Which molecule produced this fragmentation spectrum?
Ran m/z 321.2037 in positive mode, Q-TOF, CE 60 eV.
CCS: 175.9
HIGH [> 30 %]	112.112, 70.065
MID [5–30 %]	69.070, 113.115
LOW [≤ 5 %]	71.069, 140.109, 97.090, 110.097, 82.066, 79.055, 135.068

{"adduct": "[M+H]+", "neutral_mass": "320.1961", "precursor_ion": "C15H25N6O2+", "formula": "C15H24N6O2", "smiles": "Cc1nnc2n1CC(C(N)=O)N(C(=O)CN1CCC(C)CC1)C2", "name": "3-methyl-7-[2-(4-methylpiperidin-1-yl)acetyl]-5H,6H,7H,8H-[1,2,4]triazolo[4,3-a]pyrazine-6-carboxamide"}
